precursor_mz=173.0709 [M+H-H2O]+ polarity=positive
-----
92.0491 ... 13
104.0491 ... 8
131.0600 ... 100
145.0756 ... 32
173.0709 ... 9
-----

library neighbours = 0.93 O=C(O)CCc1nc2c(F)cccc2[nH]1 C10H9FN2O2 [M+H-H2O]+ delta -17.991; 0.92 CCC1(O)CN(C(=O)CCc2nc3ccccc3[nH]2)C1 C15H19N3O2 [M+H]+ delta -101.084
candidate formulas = C10H10N2O2 (-0.2 ppm), C5H11ClN6 (+4.3 ppm)
formula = C10H10N2O2
class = Benzimidazoles
groups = carboxylic acid, benzene ring, imidazole
smiles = O=C(O)CCc1nc2ccccc2[nH]1
name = Procodazole
instrument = Orbitrap ID-X
collision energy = NCE 45%
